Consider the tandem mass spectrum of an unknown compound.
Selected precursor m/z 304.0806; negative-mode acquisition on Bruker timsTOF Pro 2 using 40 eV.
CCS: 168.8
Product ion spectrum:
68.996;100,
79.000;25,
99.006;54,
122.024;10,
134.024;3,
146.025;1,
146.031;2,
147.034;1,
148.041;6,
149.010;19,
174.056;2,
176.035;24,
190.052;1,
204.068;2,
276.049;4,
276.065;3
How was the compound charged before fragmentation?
[M-H]-
Formula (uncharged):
C13H14F3NO4
Q: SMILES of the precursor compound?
c1c(NC(=O)CCOCC(F)(F)F)ccc2c1OCCO2
Proper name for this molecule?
N-(2,3-dihydro-1,4-benzodioxin-6-yl)-3-(2,2,2-trifluoroethoxy)propanamide
